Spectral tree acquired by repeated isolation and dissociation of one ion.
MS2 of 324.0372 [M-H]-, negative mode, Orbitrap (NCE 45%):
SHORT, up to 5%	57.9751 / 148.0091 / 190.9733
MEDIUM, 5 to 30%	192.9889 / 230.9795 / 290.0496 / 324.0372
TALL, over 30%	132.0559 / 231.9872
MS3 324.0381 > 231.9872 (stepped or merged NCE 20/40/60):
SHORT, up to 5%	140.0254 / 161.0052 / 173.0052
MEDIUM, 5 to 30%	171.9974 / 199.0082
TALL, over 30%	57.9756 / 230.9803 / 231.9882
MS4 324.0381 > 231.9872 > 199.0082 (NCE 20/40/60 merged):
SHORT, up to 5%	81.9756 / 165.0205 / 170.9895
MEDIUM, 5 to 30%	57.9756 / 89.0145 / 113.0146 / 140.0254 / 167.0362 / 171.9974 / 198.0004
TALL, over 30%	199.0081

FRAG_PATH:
C15H10N5S2- -(C6H6N)-> C9H4N4S2- -(HS)-> C9H3N4S-
FORMULA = C15H11N5S2
SMILES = Cc1ccncc1Nc1nc(-c2ccc3nsnc3c2)cs1
